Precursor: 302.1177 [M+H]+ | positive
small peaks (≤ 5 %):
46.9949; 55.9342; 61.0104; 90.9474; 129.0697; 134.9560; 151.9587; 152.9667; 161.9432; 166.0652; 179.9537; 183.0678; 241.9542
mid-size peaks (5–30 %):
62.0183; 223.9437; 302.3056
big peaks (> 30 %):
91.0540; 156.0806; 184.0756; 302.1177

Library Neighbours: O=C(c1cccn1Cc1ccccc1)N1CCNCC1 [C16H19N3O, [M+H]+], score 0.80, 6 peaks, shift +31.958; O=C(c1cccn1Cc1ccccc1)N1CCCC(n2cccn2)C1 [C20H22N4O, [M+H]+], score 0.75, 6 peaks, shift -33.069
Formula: C20H15NO2
Precursor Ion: C20H16NO2+
Diagnostic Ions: 91.0540 = benzyl/tropylium
Groups: amide; benzene ring; furan
Smiles: O=C(Cc1ccccc1)Nc1ccc2c(c1)oc1ccccc12
Instrument: Orbitrap ID-X
Collision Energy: NCE 20/45/60 merged
